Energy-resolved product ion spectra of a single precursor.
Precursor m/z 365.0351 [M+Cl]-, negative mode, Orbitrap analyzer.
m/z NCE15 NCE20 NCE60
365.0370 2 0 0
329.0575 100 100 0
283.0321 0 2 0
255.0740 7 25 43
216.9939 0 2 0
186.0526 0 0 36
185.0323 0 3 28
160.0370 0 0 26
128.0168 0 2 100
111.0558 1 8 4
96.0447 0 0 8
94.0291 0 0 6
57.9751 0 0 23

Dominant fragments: 329.0575 C14H12F3N2O2S-, 57.9751 CNS-. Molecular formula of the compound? C14H13F3N2O2S. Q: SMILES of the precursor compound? Cc1nc(SCC(=O)Nc2cccc(C(F)(F)F)c2)oc1C.
